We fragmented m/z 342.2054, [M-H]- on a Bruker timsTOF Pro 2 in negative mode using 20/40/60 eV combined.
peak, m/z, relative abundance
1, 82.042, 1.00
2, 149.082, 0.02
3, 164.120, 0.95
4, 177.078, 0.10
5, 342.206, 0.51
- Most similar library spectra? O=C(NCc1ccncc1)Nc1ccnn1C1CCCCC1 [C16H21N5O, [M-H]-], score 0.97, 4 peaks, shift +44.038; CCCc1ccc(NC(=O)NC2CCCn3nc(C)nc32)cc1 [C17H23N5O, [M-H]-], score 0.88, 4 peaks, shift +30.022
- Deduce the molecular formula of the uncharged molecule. C17H25N7O
- Any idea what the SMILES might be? C1CCCCC1n1nccc1NC(=O)NC1CCCn2nc(C)nc21
- Compound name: 1-(1-cyclohexyl-1H-pyrazol-5-yl)-3-{2-methyl-5H,6H,7H,8H-[1,2,4]triazolo[1,5-a]pyridin-8-yl}urea
